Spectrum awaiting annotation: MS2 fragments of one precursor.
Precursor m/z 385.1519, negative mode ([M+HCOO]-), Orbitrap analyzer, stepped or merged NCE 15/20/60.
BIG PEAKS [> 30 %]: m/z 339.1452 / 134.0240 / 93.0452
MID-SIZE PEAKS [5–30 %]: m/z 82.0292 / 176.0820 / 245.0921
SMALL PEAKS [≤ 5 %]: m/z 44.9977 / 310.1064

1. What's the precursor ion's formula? C19H21N4O5-
2. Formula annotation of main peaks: 339.1452 C18H19N4O3-, 245.0921 C13H13N2O3-, 93.0452 C5H5N2-, 82.0292 C4H4NO-
3. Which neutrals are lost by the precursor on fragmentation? CH2O2 (formic acid from the adduct) to 339.1452
4. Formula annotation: C18H20N4O3
5. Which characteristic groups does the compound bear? lactam, urea, benzene ring, pyridine, piperazine
6. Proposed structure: CCOc1ccc(NC(=O)N2CCN(c3cccnc3)C(=O)C2)cc1
